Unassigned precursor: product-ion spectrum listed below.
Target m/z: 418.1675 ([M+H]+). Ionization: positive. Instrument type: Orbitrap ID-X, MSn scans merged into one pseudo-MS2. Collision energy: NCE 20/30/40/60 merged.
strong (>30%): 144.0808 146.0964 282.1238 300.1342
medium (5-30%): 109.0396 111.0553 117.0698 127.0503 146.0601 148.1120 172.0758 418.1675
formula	C23H20FN5O2
smiles	Cc1nc(-c2noc(-c3ccc(F)cc3)n2)cn1CC(=O)Nc1ccc2c(c1)CCC2
